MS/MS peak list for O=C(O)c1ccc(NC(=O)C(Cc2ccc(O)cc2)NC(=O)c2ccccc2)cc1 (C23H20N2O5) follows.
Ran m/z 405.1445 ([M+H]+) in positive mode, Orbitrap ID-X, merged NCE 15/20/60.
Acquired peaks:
<pre>
95.049 [9.2]
105.033 [100.0]
240.102 [73.4]
268.097 [22.2]
</pre>
